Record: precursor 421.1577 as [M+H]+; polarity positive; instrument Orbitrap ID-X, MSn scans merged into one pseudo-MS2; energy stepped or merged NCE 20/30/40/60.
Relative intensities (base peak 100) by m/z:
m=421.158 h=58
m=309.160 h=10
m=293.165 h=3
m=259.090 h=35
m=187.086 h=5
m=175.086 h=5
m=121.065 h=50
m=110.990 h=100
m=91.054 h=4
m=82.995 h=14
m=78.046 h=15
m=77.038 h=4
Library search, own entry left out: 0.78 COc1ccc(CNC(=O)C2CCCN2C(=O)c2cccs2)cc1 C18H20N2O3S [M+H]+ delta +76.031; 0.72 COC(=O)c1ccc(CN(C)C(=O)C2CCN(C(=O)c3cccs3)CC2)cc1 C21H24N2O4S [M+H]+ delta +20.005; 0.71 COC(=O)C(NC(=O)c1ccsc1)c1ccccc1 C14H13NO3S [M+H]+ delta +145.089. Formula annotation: C24H24N2O3S. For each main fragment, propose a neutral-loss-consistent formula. 259.090 C14H15N2OS+; 121.065 C8H9O+; 110.990 C5H3OS+. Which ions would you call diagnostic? 121.065 = methoxybenzyl, 91.054 = benzyl/tropylium, 77.038 = phenyl. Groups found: amide, methoxy, benzene ring, thiophene. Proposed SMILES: COc1ccc(CCC(=O)Nc2ccc3c(c2)CN(C(=O)c2cccs2)CC3)cc1.
